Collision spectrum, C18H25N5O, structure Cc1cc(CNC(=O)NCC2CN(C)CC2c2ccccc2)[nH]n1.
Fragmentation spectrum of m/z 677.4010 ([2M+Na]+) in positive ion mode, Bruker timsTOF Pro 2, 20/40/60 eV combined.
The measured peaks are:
109.0759 8 C6H9N2+
160.0482 19 C6H7N3NaO+
213.1386 12
326.1989 5 C18H24N5O+
350.1935 100 C18H25N5NaO+
Ion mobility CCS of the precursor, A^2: 253.7
